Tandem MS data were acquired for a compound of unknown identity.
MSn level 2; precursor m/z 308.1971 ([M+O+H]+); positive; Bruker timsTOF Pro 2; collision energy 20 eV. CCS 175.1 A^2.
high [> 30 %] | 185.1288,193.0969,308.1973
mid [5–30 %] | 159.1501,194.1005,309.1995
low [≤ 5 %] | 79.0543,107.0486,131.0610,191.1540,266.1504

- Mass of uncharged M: 291.1947
- Give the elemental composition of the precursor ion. C16H26N3O3+
- What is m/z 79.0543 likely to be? C6H7+
- Proposed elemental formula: C16H25N3O2
- Number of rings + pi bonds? 6
- Which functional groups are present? tertiary amine; urea; pyrrolidine; furan
- Connectivity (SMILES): CC1(C)CCN(CCNC(=O)NC2CC2c2ccco2)C1
